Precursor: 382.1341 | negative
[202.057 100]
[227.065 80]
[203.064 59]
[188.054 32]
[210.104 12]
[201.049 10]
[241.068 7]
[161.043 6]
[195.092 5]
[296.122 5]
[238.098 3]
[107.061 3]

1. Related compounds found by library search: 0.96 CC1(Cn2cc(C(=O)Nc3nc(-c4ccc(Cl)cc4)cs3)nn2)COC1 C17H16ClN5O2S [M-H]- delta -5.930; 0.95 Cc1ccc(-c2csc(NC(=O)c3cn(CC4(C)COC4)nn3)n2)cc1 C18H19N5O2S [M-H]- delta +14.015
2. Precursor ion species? [M-H]-
3. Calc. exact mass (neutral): 383.1416
4. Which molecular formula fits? C19H21N5O2S
5. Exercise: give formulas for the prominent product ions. 203.064 C11H11N2S-, 202.057 C11H10N2S-, 201.049 C11H9N2S-, 188.054 C11H10NS-, 107.061 C6H7N2-
6. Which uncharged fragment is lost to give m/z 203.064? C8H9N3O2
7. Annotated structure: Cc1ccc(-c2csc(NC(=O)c3cn(CC4(C)COC4)nn3)n2)cc1C
8. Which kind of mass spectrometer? Bruker timsTOF Pro 2
9. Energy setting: 40 eV
10. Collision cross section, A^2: 210.4
